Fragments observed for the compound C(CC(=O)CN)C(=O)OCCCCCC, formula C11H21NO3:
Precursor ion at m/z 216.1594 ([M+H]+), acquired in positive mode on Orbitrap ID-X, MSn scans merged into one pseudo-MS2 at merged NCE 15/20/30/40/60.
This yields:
strong (>30%): 55.0177 86.0598 114.0547
medium (5-30%): 41.0385 43.0541 68.0492 96.0442 132.0651
